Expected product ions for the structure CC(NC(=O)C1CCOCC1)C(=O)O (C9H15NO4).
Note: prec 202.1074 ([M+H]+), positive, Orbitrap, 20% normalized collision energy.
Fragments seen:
(85.0645,100)
(90.0547,39)
(202.1074,17)
(44.0494,16)
(67.0540,14)
(113.0595,14)
(156.1017,10)
(57.0697,7)
(184.0967,6)
(131.0700,4)
(43.0177,4)
